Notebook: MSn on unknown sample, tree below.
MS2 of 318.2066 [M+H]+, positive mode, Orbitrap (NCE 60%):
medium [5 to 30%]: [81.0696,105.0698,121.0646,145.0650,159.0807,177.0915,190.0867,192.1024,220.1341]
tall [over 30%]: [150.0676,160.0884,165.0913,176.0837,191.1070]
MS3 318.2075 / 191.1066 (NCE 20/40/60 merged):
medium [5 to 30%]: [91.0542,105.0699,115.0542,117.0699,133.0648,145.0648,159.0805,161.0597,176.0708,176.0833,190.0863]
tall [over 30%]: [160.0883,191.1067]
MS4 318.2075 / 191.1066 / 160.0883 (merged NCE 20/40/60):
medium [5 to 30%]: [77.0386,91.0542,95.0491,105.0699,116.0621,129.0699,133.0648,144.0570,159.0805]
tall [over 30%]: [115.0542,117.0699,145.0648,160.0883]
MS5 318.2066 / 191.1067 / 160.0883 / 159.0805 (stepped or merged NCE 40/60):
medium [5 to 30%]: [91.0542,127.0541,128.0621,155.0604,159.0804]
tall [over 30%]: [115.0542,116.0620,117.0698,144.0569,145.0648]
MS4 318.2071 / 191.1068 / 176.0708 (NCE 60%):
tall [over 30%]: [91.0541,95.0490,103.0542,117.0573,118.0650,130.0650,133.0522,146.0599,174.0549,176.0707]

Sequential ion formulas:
C19H28NO3+, minus C7H13NO gives C12H15O2+, minus CH3O gives C11H12O+, minus H gives C11H11O+
Formula	C19H27NO3
Class	Tetrahydroisoquinolines
Smiles	COc1cc2c(cc1OC)C1CC(=O)C(CC(C)C)CN1CC2
